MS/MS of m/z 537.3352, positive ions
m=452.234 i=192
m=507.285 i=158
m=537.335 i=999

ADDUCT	[M+H]+
CANDIDATE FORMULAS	C27H50F2N2O2S2 (-0.5 ppm), C35H46F2S (-1.7 ppm), C33H40N6O (+2.9 ppm), C32H47F3OS (-3.8 ppm), C25H49F5N2S2 (+4.1 ppm); 82 CHNOPSFCl formulas within 5 ppm
FORMULA	C33H40N6O
CLASS	Phenylbenzimidazoles
SMILES	Oc1c(C(C)(C)C)cc(-c2nc3ccc(-c4nc5ccc(N6CCN(C)CC6)cc5[nH]4)cc3[nH]2)cc1C(C)(C)C
INSTRUMENT	Orbitrap ID-X
COLLISION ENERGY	60% (normalized)
